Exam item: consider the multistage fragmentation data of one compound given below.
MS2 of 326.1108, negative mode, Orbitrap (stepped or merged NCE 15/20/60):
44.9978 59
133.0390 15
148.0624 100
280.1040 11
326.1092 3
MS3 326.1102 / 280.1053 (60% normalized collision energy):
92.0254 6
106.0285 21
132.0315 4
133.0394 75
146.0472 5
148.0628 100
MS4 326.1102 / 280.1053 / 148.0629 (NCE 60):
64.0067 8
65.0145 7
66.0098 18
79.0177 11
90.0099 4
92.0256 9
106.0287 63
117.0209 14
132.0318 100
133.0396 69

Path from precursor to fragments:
C12H16N5O6-, minus CH2O2 gives C11H14N5O4-, minus C5H8O4 gives C6H6N5-
How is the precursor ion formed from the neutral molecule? [M+HCOO]-. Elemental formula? C11H15N5O4. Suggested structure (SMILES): c1nc(NC)c2ncn(C3OC(CO)C(O)C3O)c2n1. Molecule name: N6-Methyladenosine.
